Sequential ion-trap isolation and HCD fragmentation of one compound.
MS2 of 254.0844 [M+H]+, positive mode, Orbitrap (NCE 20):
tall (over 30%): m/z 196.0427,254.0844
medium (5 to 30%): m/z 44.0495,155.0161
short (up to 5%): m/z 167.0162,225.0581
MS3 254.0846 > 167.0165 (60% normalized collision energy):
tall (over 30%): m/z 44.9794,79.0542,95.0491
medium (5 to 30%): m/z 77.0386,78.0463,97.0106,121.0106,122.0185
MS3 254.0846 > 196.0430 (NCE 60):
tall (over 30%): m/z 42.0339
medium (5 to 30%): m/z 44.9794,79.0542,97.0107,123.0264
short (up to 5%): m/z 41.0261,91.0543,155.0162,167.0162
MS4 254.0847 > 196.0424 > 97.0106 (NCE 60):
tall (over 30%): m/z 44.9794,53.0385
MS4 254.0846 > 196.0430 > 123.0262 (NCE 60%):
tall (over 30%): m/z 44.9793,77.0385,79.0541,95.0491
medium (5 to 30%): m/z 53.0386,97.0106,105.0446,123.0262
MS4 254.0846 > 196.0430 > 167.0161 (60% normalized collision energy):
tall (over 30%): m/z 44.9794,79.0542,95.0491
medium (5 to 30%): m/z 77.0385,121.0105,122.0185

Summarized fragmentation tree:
C12H16NO3S+ -(C4H9NO)-> C8H7O2S+
C12H16NO3S+ -(C3H6O)-> C9H10NO2S+ -(C4H5NO2)-> C5H5S+
C12H16NO3S+ -(C3H6O)-> C9H10NO2S+ -(C2H3NO2)-> C7H7S+
C12H16NO3S+ -(C3H6O)-> C9H10NO2S+ -(CH3N)-> C8H7O2S+
Formula: C12H15NO3S
Name: 4',5'-dihydrospiro[piperidine-4,7'-thieno[2,3-c]pyran]-2'-carboxylic acid
Smiles: O=C(O)c1cc2c(s1)C1(CCNCC1)OCC2
